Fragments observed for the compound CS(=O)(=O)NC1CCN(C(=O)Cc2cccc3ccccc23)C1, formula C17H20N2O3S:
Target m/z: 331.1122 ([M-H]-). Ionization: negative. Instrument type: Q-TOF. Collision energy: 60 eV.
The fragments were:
SMALL PEAKS (up to 5%): 134.028 [C4H8NO2S-] / 141.070 / 141.074 / 167.050 [C12H7O-]
MID-SIZE PEAKS (5 to 30%): 148.032 / 161.040
BIG PEAKS (over 30%): 63.963 [O2S-] / 78.975 [HNO2S-] / 78.986 [CH3O2S-] / 93.997 [CH4NO2S-] / 163.054 [C5H11N2O2S-]
Collision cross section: 182.3
